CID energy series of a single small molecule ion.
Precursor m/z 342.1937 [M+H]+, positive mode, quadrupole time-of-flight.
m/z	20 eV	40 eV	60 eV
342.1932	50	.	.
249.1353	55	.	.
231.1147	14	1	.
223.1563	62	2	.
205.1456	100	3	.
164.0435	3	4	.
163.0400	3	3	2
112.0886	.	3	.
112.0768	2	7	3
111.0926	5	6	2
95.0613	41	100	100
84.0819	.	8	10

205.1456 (C11H17N4+) is most intense at low collision energy but is overtaken by 95.0613 (C5H7N2+) at high collision energy.
{"formula": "C18H23N5O2", "smiles": "Cc1cc(CNC(=O)C2CCCN(C(=O)Nc3ccccc3)C2)[nH]n1"}
